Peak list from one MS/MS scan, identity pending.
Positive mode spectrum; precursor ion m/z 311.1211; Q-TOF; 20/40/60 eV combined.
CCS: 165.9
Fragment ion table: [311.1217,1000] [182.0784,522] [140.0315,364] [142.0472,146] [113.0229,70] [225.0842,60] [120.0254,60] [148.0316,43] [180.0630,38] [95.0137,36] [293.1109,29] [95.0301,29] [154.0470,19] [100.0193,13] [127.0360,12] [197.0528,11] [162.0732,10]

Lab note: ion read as [M+H]+, so M = 311.1211 - 1.0073 = 310.1138 Da.
45 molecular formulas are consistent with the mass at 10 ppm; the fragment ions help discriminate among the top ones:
C10H22N4O3S2 +1.6 ppm, 95%
C15H16F2N2O3 +3.0 ppm, 97%
C9H17F2N6O2P +6.3 ppm, 92%
C11H23N2O4PS +7.1 ppm, 94%
C15H16F2N2O3 is favoured by the fragmentation data (+3.0 ppm; RDBE 8).
The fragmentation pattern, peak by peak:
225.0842 C11H11F2N2O+, loss of C4H6O2
182.0784 C10H10F2N+, loss of C5H7NO3
180.0630 C10H8F2N+, loss of C5H9NO3
142.0472 C7H6F2N+, loss of C8H11NO3
140.0315 C7H4F2N+, loss of C8H13NO3
113.0229 C5H5O3+, loss of C10H12F2N2
Pieces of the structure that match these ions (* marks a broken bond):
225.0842 *C(=O)NC1CCN(c2c(F)cccc2F)C1
182.0784 *C1CCN(c2c(F)cccc2F)C1
180.0630 *C1CCN(c2c(F)cccc2F)C1
113.0229 *C(=O)C1(C(=O)O)CC1
So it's O=C(O)C1(C(=O)NC2CCN(c3c(F)cccc3F)C2)CC1, which fits C15H16F2N2O3.
